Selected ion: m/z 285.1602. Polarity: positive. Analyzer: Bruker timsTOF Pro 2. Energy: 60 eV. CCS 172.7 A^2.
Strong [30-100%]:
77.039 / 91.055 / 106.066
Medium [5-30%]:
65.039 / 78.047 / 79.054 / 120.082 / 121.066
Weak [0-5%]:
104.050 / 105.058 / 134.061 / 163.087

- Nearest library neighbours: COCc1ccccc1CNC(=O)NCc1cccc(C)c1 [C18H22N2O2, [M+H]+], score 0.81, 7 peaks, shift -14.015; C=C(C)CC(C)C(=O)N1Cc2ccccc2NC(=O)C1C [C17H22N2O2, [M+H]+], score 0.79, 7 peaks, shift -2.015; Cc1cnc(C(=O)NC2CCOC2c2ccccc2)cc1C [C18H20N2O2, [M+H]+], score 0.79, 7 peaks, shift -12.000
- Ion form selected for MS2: [M+H]+
- Which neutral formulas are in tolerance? C17H20N2O2 (+1.6 ppm), C12H21ClN6 (+4.6 ppm), C7H21FN8OS (-4.9 ppm), C11H22F2N2O4 (-6.5 ppm), C10H17FN8O (+7.0 ppm); 23 CHNOPSFCl formulas within 10 ppm
- MolecularFormula: C17H20N2O2
- Annotate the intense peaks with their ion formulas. 121.066 C8H9O+; 120.082 C8H10N+; 106.066 C7H8N+; 91.055 C7H7+; 79.054 C6H7+; 78.047 C6H6+; 77.039 C6H5+; 65.039 C5H5+
- Proposed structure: COc1cccc(CNC(=O)c2cccc(N(C)C)c2)c1
